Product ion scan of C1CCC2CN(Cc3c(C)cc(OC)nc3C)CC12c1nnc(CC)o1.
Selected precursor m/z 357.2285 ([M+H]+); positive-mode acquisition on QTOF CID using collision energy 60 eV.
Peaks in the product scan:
strong (>30%): 150.092 122.098 107.074
medium (5-30%): 135.069 121.089 118.065 106.065 93.071 91.055 81.071 77.039
Ion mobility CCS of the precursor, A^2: 190.5
